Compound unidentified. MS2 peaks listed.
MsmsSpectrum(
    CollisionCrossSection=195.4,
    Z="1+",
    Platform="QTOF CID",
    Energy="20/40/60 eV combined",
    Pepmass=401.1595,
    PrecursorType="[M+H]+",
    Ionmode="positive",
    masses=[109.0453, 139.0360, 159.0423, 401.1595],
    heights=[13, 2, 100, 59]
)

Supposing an [M+H]+ ion, M works out to 401.1595 - 1.0073 = 400.1522 Da.
Formula: C21H19F3N4O, +2.8 ppm, RDBE 13 (one of 135 candidates at 10 ppm).
Interpreting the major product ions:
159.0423 C8H6F3+, loss of C13H14N4O
109.0453 C7H6F+, loss of C14H14F2N4O
Structural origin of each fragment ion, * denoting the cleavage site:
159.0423 *Cc1cccc(C(F)(F)F)c1
Match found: C21H19F3N4O / CCCCc1nc2c3ccccc3n(Cc3cccc(C(F)(F)F)c3)c(=O)n2n1
